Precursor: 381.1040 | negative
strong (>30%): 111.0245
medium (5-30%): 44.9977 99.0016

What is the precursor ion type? [M+HCOO]-. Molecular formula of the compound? C15H17FN4O2S. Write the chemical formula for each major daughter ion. 99.0016 C3H3N2S-. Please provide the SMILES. Cc1nnc(N2CC(NC(=O)C(C)Oc3ccccc3F)C2)s1. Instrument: Orbitrap ID-X. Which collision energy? NCE 60%.
